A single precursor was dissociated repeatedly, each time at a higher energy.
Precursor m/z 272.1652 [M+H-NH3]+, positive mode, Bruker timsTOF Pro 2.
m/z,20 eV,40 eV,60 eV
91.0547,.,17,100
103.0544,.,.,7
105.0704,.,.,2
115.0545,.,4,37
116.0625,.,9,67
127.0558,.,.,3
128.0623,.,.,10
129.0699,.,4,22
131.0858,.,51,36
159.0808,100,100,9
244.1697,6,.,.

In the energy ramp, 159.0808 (C11H11O+) starts as the base peak and 91.0547 (C7H7+) ends as it.
- State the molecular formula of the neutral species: C17H24N2O2
- Top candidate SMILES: O=C(NC(C(N)=O)C(C)(C)C)c1ccc(C)c2c1CCC2
